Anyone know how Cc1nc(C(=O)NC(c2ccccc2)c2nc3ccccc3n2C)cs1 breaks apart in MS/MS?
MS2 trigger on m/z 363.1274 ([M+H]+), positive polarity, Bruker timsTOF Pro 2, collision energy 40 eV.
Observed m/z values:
over 30% at m/z 221.1079.
5 to 30% at m/z 126.0015 180.0816 220.1004.
up to 5% at m/z 206.0844.
Collision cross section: 189.2
